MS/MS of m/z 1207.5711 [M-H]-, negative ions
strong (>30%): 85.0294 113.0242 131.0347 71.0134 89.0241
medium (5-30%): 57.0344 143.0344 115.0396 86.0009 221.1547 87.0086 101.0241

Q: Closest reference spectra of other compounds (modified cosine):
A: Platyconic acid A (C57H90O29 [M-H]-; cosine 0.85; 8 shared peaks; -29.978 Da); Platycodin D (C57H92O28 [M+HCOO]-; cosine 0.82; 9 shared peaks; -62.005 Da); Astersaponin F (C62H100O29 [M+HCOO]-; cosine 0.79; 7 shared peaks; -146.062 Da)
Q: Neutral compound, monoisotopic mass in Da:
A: 1208.5826
Q: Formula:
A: C57H92O27
Q: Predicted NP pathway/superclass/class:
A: Terpenoids; Triterpenoids
Q: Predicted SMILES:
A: CC1OC(OC2C(OC(=O)C34CCC(C)(C)CC3C3=CCC5C6(C)CC(O)C(OC7OC(CO)C(O)C(O)C7O)C(C)(CO)C6C(O)CC5(C)C3(C)CC4)OCC(O)C2O)C(O)C(O)C1OC1OCC(O)C(OC2OCC(O)(CO)C2O)C1O
Q: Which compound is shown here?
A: Butyroside A
Q: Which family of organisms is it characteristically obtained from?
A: Sapotaceae
Q: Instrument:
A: Orbitrap ID-X, MSn scans merged into one pseudo-MS2
Q: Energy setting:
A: merged NCE 20/30/40/45/60
